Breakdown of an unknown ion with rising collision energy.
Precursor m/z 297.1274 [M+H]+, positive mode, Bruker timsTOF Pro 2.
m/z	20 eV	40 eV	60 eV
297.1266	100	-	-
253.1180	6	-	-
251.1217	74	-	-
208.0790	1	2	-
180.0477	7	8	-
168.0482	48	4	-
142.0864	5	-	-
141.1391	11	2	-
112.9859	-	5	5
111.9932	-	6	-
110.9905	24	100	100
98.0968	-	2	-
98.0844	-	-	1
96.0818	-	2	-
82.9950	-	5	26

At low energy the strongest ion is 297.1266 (C14H21N2O3S+), but at high energy 110.9905 (C5H3OS+) outgrows it.
{"formula": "C14H20N2O3S", "smiles": "C(CC)(C(=O)O)N1CCCN(C(=O)c2ccsc2)CC1", "name": "2-[4-(thiophene-3-carbonyl)-1,4-diazepan-1-yl]butanoic acid"}
